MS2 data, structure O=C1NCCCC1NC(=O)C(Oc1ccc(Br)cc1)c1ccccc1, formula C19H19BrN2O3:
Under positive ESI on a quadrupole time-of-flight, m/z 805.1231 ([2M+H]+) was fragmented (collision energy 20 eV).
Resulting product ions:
**S, over 30%** 403.0652 [C19H20BrN2O3+]
**M, 5 to 30%** 231.1148
**W, up to 5%** 115.0877 [C5H11N2O+]
Collision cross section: 271.7
